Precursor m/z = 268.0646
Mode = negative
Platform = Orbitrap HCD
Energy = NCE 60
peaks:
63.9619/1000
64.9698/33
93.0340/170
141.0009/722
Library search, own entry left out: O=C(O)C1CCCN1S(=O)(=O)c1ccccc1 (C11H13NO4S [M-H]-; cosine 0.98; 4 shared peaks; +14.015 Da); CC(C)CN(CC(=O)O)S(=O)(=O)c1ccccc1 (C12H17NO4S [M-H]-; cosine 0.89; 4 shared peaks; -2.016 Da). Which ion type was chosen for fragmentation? [M-H]-. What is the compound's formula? C12H15NO4S. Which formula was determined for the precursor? C12H14NO4S-. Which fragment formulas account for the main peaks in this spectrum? 141.0009 C6H5O2S-, 93.0340 C6H5O-, 64.9698 HO2S-, 63.9619 O2S-. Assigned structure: O=C(O)C1CCCCN1S(=O)(=O)c1ccccc1.
